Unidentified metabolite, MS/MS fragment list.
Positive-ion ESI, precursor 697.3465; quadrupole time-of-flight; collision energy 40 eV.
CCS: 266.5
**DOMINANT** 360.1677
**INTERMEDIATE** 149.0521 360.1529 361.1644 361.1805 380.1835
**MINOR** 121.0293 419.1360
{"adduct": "[2M+Na]+", "formula": "C20H23N3O2", "groups": "amide; urea; benzene ring", "smiles": "NC(=O)NCCC(=O)N1CCc2ccccc2C1Cc1ccccc1"}
